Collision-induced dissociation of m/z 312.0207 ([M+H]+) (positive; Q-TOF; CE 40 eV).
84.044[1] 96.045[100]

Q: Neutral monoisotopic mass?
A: 311.0131
Q: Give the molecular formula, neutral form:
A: C12H10ClN3O3S
Q: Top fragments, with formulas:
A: 96.045 C5H6NO+
Q: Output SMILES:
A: Cc1cnc(CNS(=O)(=O)c2ccc(C#N)cc2Cl)o1
Q: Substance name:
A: 2-chloro-4-cyano-N-[(5-methyl-1,3-oxazol-2-yl)methyl]benzene-1-sulfonamide
